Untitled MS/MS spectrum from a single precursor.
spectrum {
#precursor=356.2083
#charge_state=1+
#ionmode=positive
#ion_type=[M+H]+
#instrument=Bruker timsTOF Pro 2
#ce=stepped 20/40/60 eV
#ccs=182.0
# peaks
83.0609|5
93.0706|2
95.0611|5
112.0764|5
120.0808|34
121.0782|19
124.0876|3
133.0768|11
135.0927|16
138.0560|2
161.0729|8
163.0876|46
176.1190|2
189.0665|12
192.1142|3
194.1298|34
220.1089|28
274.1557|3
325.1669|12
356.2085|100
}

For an [M+H]+ ion, the uncharged species has mass 356.2083 - 1.0073 = 355.2010 Da.
Accurate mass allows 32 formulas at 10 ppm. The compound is C19H25N5O2 (+0.6 ppm, 10 rings plus double bonds).
Going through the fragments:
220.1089 C11H14N3O2+, loss of C8H12N2
194.1298 C10H16N3O+, loss of C9H10N2O
163.0876 C9H11N2O+, loss of C10H15N3O
121.0782 C7H9N2+, loss of C12H17N3O2
120.0808 C8H10N+, loss of C11H16N4O2
Parts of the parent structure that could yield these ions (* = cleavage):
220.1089 *C(=O)C1CCC(=O)N(C)C1c1nccn1C
194.1298 *C1CCC(=O)N(C)C1c1nccn1C
163.0876 *C(=O)NCc1cnc(C)cc1C
120.0808 *Cc1cnc(C)cc1C
With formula C19H25N5O2, the structure that explains the spectrum is Cc1cc(C)c(CNC(=O)C2CCC(=O)N(C)C2c2nccn2C)cn1.
